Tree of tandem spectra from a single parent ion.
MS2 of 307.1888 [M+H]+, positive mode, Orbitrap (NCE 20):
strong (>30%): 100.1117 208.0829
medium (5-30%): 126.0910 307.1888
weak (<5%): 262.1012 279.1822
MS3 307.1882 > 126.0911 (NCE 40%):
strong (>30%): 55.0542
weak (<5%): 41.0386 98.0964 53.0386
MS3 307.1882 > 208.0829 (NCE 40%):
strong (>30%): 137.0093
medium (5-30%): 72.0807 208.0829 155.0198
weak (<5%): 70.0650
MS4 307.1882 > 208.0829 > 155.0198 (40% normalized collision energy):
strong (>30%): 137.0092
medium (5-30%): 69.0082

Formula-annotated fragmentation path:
C14H23N6O2+ -(C7H11N5O)-> C7H12NO+
C14H23N6O2+ -(C6H13N)-> C8H10N5O2+
Elemental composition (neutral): C14H22N6O2. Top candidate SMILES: c1(C(=O)N2CCCC2)n[nH]nc1NC(=O)N1CCCCCC1.
